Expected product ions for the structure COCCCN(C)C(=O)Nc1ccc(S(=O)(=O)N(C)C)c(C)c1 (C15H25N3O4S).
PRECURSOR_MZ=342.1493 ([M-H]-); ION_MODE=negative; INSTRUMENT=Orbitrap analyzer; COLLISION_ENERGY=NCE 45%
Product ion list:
#1 41.998 <6> "CNO-"
#2 105.058 <16> "C7H7N-"
#3 106.066 <20> "C7H8N-"
#4 121.053 <9>
#5 131.037 <4> "C8H5NO-"
#6 132.045 <46> "C8H6NO-"
#7 135.032 <3>
#8 136.040 <6>
#9 161.072 <4> "C9H9N2O-"
#10 162.079 <9> "C9H10N2O-"
#11 163.027 <11>
#12 166.995 <3>
#13 169.020 <64> "C7H7NO2S-"
#14 196.007 <6> "C8H6NO3S-"
#15 202.111 <4> "C12H14N2O-"
#16 213.070 <100> "C9H13N2O2S-"
#17 234.137 <37> "C13H18N2O2-"
#18 239.049 <6> "C10H11N2O3S-"
#19 250.132 <4>
